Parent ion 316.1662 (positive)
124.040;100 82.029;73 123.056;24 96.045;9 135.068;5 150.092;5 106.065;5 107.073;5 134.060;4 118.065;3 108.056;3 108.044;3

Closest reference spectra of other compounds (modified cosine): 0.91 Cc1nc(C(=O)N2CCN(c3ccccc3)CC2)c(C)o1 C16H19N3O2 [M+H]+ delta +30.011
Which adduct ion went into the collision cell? [M+H]+
Neutral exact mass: 315.1583
Possible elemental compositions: C10H21N9OS (-0.2 ppm), C17H21N3O3 (+2.0 ppm), C13H25F3NO2P (+4.5 ppm), C12H27FNO5P (-6.9 ppm), C15H20F3N3O (+9.8 ppm); 34 CHNOPSFCl formulas within 10 ppm
Which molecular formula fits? C17H21N3O3
SMILES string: COc1cccc(N2CCN(C(=O)c3nc(C)oc3C)CC2)c1
Instrument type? Bruker timsTOF Pro 2
Collision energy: 60 eV
Collision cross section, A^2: 180.4
